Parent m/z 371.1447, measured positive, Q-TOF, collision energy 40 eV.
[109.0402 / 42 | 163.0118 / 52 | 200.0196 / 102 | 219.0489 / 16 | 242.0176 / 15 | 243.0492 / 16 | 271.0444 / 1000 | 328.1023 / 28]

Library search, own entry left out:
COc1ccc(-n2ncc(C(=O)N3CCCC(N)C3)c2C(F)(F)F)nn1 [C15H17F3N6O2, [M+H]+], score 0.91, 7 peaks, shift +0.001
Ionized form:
[M+H]+
Formula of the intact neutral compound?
C15H17F3N6O2
Which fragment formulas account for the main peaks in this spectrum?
271.0444 C10H6F3N4O2+, 163.0118 C5H2F3N2O+, 109.0402 C5H5N2O+
Structural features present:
amide; methoxy; secondary amine; pyrazole; trifluoromethyl
Enter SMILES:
COc1ccc(-n2ncc(C(=O)N3CCCNCC3)c2C(F)(F)F)nn1
